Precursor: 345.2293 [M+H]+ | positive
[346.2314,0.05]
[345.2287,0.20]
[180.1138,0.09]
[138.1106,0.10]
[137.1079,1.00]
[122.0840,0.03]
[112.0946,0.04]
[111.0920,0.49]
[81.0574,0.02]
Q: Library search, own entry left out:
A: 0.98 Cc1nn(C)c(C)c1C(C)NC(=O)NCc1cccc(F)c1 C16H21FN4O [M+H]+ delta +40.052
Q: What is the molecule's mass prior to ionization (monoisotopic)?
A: 344.2212
Q: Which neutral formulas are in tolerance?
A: C12H28N10S (+0.3 ppm), C19H28N4O2 (+2.3 ppm), C14H28F4N4O (+6.1 ppm); 22 CHNOPSFCl formulas within 10 ppm
Q: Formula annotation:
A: C19H28N4O2
Q: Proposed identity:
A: 1-[1-(3-methylphenoxy)propan-2-yl]-3-[1-(1,3,5-trimethyl-1H-pyrazol-4-yl)ethyl]urea
Q: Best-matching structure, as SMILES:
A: Cc1cccc(OCC(C)NC(=O)NC(C)c2c(C)nn(C)c2C)c1
Q: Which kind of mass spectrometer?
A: Bruker timsTOF Pro 2
Q: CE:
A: 20/40/60 eV combined
Q: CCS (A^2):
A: 178.8
